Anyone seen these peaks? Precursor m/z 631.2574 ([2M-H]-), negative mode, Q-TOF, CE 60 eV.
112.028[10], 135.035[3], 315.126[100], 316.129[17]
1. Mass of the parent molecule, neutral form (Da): 316.1336
2. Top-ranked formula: C16H17FN4O2
3. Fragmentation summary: 315.126 C16H16FN4O2-
4. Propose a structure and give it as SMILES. CC1(C2CCN(c3cccc(F)c3C#N)CC2)NC(=O)NC1=O
5. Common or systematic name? 2-fluoro-6-[4-(4-methyl-2,5-dioxoimidazolidin-4-yl)piperidin-1-yl]benzonitrile
